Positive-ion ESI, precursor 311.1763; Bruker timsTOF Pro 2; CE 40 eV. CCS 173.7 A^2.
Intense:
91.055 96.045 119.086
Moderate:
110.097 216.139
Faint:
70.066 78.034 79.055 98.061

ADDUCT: [M+H]+
NEUTRAL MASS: 310.1681
PRECURSOR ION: C19H23N2O2+
FRAGMENTS: 216.139 C14H18NO+; 119.086 C9H11+; 96.045 C5H6NO+
DIAGNOSTIC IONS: 70.066 = pyrrolinium (proline/pyrrolidine immonium)
FORMULA: C19H22N2O2
RDBE: 10
SMILES: CC(C)(C(=O)N1CCC(Oc2cccnc2)C1)c1ccccc1
